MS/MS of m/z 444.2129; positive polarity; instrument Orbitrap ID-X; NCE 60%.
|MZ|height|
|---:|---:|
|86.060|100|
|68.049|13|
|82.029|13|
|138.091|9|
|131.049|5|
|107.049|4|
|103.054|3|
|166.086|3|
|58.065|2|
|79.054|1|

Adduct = [M+H]+
Formula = C23H29N3O6
Fragments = 166.086 C9H12NO2+, 138.091 C8H12NO+, 131.049 C9H7O+, 107.049 C7H7O+, 103.054 C8H7+, 86.060 C4H8NO+, 82.029 C4H4NO+, 68.049 C4H6N+
Rdbe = 11
Name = VHL Ligand 8
Smiles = C1C(O)CN(C(=O)C(c2cc(C)no2)C(C)C)C1C(=O)NC(CC(=O)O)c1ccccc1
